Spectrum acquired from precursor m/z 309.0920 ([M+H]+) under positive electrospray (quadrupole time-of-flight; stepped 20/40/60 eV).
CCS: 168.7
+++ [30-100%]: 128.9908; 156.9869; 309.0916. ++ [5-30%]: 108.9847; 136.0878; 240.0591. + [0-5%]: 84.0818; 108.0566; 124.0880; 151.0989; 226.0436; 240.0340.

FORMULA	C14H14ClFN4O
SMILES	O=C(c1cccc(Cl)c1F)N1CCCCC1c1nc[nH]n1
